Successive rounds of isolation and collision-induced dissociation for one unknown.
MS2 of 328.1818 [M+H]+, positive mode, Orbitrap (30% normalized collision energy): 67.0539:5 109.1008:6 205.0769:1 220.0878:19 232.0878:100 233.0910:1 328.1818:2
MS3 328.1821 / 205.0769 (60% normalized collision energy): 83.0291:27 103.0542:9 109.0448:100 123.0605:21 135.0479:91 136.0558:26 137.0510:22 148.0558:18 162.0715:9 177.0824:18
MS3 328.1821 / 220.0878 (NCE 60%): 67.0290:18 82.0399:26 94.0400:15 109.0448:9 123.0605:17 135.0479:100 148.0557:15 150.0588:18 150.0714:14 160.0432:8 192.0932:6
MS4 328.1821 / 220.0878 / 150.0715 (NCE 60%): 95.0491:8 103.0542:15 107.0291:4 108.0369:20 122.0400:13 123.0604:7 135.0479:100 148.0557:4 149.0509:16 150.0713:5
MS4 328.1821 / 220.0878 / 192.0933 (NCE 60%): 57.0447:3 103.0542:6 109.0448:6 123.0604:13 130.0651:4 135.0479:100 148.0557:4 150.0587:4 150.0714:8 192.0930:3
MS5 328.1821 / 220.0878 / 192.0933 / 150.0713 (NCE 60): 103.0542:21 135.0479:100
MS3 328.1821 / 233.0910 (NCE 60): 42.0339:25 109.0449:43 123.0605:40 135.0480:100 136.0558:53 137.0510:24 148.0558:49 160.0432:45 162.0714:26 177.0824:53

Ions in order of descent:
C19H23FN3O+, minus C8H13N gives C11H10FN2O+
C19H23FN3O+, minus C8H12 gives C11H11FN3O+, minus CO gives C10H11FN3+, minus CH2N2 gives C9H9FN+
Question: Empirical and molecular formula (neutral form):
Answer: C19H22FN3O
Question: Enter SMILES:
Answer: Cc1ccc(-n2ccnc(NCCC3=CCCCC3)c2=O)cc1F
